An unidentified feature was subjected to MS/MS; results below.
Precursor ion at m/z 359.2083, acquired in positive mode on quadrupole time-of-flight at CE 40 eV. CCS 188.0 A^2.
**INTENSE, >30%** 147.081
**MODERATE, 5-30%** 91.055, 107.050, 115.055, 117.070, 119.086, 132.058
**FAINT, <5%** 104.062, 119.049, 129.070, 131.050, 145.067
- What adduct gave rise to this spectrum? [M+H]+
- Deduce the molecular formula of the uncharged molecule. C19H26N4O3
- Elucidated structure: CCn1c(C2CC(OC)CN2CC=Cc2ccccc2OC)n[nH]c1=O
